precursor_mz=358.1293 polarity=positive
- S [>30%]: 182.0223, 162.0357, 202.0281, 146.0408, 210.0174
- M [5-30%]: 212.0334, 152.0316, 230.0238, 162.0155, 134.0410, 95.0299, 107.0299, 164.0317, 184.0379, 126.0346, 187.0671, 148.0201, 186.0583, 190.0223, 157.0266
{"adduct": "[M+H]+", "neutral_mass": "357.1213", "formula": "C15H15F4N5O", "fragments": "190.0223 C6H3F3N3O+", "smiles": "FC(F)(F)c1c(C(=O)N2CCCNCC2)nnn1-c1cccc(F)c1", "instrument": "Bruker timsTOF Pro 2", "collision_energy": "60 eV", "ccs": "180.2"}
